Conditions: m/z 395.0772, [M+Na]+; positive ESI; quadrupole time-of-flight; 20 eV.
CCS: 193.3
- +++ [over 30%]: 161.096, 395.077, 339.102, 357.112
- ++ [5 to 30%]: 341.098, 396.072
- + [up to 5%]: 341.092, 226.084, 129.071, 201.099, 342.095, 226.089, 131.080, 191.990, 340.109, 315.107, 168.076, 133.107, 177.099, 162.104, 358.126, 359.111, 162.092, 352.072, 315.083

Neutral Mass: 372.0868
Formula: C15H15F3N4O2S
Smiles: COc1ccc(C(NC(=O)Nc2nnc(C(F)(F)F)s2)C2CC2)cc1
Name: 1-[cyclopropyl(4-methoxyphenyl)methyl]-3-[5-(trifluoromethyl)-1,3,4-thiadiazol-2-yl]urea
